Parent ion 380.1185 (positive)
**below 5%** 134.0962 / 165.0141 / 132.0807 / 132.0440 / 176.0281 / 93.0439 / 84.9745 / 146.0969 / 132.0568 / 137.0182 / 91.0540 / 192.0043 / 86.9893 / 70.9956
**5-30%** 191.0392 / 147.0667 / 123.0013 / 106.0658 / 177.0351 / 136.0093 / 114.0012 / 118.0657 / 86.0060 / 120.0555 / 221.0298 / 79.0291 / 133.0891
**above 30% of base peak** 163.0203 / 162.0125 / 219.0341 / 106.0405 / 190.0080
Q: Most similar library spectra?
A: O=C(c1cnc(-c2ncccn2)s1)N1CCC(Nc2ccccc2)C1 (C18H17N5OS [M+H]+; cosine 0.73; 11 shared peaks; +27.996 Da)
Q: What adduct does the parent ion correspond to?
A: [M+H]+
Q: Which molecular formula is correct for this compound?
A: C19H17N5O2S
Q: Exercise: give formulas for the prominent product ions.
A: 219.0341 C9H7N4OS+, 191.0392 C8H7N4S+, 190.0080 C8H4N3OS+, 162.0125 C7H4N3S+, 123.0013 C5H3N2S+
Q: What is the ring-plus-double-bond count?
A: 14
Q: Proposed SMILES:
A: O=C(NCC(=O)N1CCCc2ccccc21)c1cnc(-c2ncccn2)s1
Q: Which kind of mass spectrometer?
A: Bruker timsTOF Pro 2
Q: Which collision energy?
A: 60 eV
Q: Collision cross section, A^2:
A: 197.8
